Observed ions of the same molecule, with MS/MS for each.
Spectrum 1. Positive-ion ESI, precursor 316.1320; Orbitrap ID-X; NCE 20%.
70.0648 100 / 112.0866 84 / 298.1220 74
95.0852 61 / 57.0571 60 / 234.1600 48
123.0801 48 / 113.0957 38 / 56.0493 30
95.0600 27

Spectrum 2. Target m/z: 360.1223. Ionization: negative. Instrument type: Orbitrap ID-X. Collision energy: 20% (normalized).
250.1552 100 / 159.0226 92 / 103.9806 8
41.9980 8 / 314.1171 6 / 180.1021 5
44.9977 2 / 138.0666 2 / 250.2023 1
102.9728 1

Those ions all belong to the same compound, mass 315.1247 from 316.1320 as [M+H]+; 315.1241 from 360.1223 as [M+HCOO]-.
{"formula": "C13H21N3O4S", "fragments": "from the [M+H]+ precursor, 298.1220 C13H20N3O3S+; 113.0957 C7H13O+; 95.0852 C7H11+; 57.0571 C3H7N+; 56.0493 C3H6N+", "smiles": "CC1CCC(O)(c2nc(CS(=O)(=O)NC3CC3)no2)CC1"}
